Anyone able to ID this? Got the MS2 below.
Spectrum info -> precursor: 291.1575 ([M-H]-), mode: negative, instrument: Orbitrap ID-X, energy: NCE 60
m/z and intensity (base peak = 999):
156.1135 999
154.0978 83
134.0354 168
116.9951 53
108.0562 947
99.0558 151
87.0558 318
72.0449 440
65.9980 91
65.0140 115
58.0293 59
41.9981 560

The [M-H]- assignment implies a neutral mass of 291.1575 + 1.0073 = 292.1648 Da.
At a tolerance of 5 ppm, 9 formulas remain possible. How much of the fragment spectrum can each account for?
C13H20N6O2 0.0 ppm, 99%
C8H21ClN10 +2.9 ppm, 54%
C10H21FN6O3 -3.9 ppm, 94%
Since C13H20N6O2 explains more fragment intensity than any rival, it was chosen (0.0 ppm, RDBE 7).
Assign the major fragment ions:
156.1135 C7H14N3O-, loss of C6H5N3O
134.0354 C6H4N3O-, loss of C7H15N3O
108.0562 C5H6N3-, loss of C8H13N3O2
99.0558 C4H7N2O-, loss of C9H12N4O
87.0558 C3H7N2O-, loss of C10H12N4O
72.0449 C3H6NO-, loss of C10H13N5O
41.9981 CNO-, loss of C12H19N5O; cyanate
Substructure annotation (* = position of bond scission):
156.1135 *N1CCN(CC(=O)NC)CC1
134.0354 *C(=O)Nc1ccnnc1C
108.0562 *Nc1ccnnc1C
87.0558 *N(*)CC(=O)NC
Annotation: CNC(=O)CN1CCN(C(=O)Nc2ccnnc2C)CC1, C13H20N6O2
